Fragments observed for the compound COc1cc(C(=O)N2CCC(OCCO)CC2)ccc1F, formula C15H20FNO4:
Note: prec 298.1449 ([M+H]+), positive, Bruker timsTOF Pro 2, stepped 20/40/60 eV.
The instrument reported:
m/z 153.0359, intensità 100 C8H6FO2+;
m/z 236.1088, intensità 23 C13H15FNO2+;
m/z 125.0402, intensità 20 C7H6FO+;
m/z 95.0298, intensità 15 C6H4F+;
m/z 298.1456, intensità 9 C15H21FNO4+;
m/z 77.0394, intensità 8;
m/z 110.0167, intensità 8 C6H3FO+;
m/z 139.0560, intensità 4;
m/z 97.0454, intensità 3 C6H6F+;
m/z 75.0237, intensità 3
